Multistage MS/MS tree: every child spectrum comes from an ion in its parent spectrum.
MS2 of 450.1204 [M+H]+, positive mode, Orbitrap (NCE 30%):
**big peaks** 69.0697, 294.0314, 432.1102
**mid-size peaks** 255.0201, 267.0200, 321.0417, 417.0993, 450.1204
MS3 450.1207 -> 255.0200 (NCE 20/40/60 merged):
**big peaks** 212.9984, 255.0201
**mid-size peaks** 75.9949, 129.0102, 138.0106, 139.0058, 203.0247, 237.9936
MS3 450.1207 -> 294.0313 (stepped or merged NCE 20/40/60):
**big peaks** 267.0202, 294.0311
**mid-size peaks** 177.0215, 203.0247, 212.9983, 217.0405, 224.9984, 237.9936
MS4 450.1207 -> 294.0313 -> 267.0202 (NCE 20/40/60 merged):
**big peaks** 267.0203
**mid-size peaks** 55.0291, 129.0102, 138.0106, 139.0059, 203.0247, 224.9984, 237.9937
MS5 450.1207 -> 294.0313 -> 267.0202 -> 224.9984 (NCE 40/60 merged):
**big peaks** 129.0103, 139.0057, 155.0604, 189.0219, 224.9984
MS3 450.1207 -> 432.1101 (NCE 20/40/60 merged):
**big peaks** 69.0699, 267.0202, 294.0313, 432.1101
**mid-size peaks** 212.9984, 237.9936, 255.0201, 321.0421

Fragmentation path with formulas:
C19H22Cl2N7O2+ -(C9H13N3O2)-> C10H9Cl2N4+
C19H22Cl2N7O2+ -(H2O)-> C19H20Cl2N7O+
From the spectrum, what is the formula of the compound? C19H21Cl2N7O2
Any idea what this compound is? JAK/HDAC-IN-1
SMILES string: O=C(CCCCCn1cc(Nc2ncc(Cl)c(Nc3ccc(Cl)cc3)n2)cn1)NO
